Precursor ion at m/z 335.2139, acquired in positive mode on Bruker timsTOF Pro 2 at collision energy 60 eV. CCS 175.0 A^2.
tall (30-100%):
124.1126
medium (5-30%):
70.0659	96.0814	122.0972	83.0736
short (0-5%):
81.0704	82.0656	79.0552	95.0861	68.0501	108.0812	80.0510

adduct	[M+H]+
formula	C19H27FN2O2
smiles	Fc1ccc(OCC2CCCO2)c(NC2CCN3CCCC3C2)c1
